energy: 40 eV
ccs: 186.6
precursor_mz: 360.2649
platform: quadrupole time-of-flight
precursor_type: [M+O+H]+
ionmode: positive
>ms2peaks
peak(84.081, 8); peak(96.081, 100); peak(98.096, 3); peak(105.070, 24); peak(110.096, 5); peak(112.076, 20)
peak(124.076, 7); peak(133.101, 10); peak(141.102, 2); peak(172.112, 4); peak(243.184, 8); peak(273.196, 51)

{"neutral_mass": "343.2624", "formula": "C21H33N3O", "precursor_ion": "C21H34N3O2+", "fragments": "273.196 C17H25N2O+; 243.184 C16H23N2+; 133.101 C10H13+; 124.076 C7H10NO+; 112.076 C6H10NO+; 105.070 C8H9+; 96.081 C6H10N+; 84.081 C5H10N+", "groups": "amide, tertiary amine, benzene ring, piperidine, pyrrolidine", "smiles": "Cc1ccccc1CC(C)NC(=O)CN1CCCC(N2CCCC2)C1"}
